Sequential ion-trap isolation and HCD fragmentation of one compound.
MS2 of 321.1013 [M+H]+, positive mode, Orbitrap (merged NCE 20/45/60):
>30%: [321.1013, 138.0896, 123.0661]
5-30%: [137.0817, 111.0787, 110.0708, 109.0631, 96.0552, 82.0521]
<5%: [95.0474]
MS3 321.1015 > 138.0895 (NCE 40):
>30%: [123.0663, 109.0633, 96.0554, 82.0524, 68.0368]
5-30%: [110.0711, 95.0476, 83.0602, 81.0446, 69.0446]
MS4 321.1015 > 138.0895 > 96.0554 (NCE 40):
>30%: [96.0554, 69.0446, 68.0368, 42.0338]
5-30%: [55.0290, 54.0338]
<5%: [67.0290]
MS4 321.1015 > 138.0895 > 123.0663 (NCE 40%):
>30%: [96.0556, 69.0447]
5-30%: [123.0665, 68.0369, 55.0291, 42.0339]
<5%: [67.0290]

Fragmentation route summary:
C14H17N4O3S+ -(C8H7O3S)-> C6H10N4+ -(C2H4N)-> C4H6N3+
C14H17N4O3S+ -(C8H7O3S)-> C6H10N4+ -(CH3)-> C5H7N4+
{"formula": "C14H16N4O3S", "smiles": "CN(C)c1ncc(NS(=O)(=O)c2ccc3c(c2)CCO3)cn1"}
